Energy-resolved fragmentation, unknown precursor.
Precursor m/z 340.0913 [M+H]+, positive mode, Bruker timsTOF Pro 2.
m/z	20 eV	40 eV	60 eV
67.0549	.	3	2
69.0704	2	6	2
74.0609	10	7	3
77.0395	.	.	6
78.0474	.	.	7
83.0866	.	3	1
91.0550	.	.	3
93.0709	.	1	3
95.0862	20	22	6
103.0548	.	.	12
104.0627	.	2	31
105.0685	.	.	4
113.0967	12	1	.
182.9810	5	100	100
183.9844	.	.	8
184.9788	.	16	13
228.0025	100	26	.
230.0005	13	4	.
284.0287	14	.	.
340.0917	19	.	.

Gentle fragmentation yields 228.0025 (C9H11BrNO+) as the main ion, while stronger fragmentation makes 182.9810 (C8H8Br+) the main ion.
- Annotate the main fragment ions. 284.0287 C12H15BrNO2+, 228.0025 C9H11BrNO+, 182.9810 C8H8Br+, 113.0967 C7H13O+, 104.0627 C8H8+, 103.0548 C8H7+, 95.0862 C7H11+
- State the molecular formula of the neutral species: C16H22BrNO2
- SMILES: Cc1ccc(CC(=O)NC2CCOC(C)(C)C2)c(Br)c1
